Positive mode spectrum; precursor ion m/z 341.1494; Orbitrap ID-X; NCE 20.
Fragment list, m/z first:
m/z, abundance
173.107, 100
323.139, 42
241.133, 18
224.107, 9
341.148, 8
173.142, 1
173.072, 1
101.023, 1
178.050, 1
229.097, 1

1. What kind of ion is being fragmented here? [M+H]+
2. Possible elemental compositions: C19H20N2O4 (-0.5 ppm), C9H18F2N8O4 (+0.6 ppm), C14H23F3N2O2S (-3.3 ppm), C20H16N6 (-4.5 ppm), C10H19F3N8S (+4.6 ppm); 30 CHNOPSFCl formulas within 5 ppm
3. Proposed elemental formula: C19H20N2O4
4. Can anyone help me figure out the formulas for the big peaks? 323.139 C19H19N2O3+, 241.133 C15H17N2O+, 224.107 C15H14NO+, 173.107 C11H13N2+
5. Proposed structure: CCc1ccc(C2CC(c3ccco3)=NN2C(=O)CCC(=O)O)cc1
